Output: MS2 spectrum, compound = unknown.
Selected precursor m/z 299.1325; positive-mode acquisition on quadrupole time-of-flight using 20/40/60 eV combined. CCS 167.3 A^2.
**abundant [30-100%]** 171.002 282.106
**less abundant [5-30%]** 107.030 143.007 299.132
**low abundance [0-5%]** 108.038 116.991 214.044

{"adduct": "[M+H]+", "neutral_mass": "298.1248", "precursor_ion": "C15H21ClFN2O+", "fragments": "282.106 C15H18ClFNO+, 171.002 C8H5ClFO+, 143.007 C7H5ClF+, 108.038 C7H5F+, 107.030 C7H4F+", "neutral_losses": "H3N (ammonia) to 282.106", "formula": "C15H20ClFN2O", "rdbe": "6", "groups": "amide, primary amine, benzene ring, piperidine, aryl fluoride, aryl chloride", "smiles": "Cc1cc(C(=O)N2CCCC(C(C)N)C2)c(Cl)cc1F"}
